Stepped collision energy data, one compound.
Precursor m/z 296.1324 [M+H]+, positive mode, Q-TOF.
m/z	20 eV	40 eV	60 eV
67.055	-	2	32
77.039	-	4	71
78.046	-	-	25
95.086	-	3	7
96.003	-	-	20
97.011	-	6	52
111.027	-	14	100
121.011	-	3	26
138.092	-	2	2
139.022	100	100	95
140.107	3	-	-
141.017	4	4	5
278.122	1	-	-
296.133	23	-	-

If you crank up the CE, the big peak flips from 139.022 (C7H7OS+) to 111.027 (C6H7S+).
Candidate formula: C15H21NO3S. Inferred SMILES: C1CC(CCC(=O)O)CN(C(=O)c2sccc2CC)C1.
